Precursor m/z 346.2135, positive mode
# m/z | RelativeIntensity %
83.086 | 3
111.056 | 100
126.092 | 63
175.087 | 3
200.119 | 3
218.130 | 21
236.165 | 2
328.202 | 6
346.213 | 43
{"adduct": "[M+H]+", "neutral_mass": "345.2052", "formula": "C19H27N3O3", "fragments": "328.202 C19H26N3O2+, 218.130 C12H16N3O+, 126.092 C7H12NO+, 111.056 C5H7N2O+", "rdbe": "8", "groups": "amide; pyridine", "smiles": "O=C(CC1CCCC1)NC1CCC(C(=O)Nc2cnccc2O)CC1", "instrument": "Bruker timsTOF Pro 2", "collision_energy": "20/40/60 eV combined", "ccs": "187.7"}
